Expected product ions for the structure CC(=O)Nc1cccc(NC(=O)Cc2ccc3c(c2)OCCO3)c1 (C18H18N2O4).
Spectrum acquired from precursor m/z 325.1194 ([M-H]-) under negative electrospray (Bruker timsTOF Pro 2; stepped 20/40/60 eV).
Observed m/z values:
major (>30%): 121.030 133.041 175.051 325.120 | moderate (5-30%): 93.034 107.062 149.072
CCS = 187.1
